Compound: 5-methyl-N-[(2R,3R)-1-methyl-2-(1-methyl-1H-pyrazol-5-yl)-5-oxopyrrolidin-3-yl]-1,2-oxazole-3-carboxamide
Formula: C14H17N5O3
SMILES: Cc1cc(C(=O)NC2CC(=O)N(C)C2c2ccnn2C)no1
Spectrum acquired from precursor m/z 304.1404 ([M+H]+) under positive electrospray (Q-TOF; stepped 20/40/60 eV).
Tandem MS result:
w (≤ 5 %): 194.093 [C9H12N3O2+] 121.077 [C7H9N2+] 111.056 [C5H7N2O+] | m (5–30 %): 286.131 [C14H16N5O2+] 247.120 [C12H15N4O2+] 227.094 [C12H11N4O+] 190.062 [C9H8N3O2+] 178.099 [C9H12N3O+] 164.083 [C8H10N3O+] 162.067 [C8H8N3O+] 139.051 [C6H7N2O2+] 135.056 [C7H7N2O+] 134.072 [C7H8N3+] 119.061 [C7H7N2+] 110.025 [C5H4NO2+] 96.045 [C5H6NO+] | s (> 30 %): 304.141 [C14H18N5O3+] 273.099 [C13H13N4O3+] 245.104 [C12H13N4O2+] 222.089 [C10H12N3O3+]
Collision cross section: 175.9
